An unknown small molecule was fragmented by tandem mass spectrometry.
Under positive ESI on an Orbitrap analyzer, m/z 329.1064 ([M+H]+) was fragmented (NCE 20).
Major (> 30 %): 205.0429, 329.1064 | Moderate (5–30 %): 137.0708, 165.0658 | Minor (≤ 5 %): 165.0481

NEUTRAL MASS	328.0994
PRECURSOR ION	C16H17N4O2S+
FORMULA	C16H16N4O2S
RDBE	11
GROUPS	amide; thioether; benzene ring; furan; imidazole
SMILES	Cc1ccc(C=NNC(=O)CSc2nc3ccccc3n2C)o1
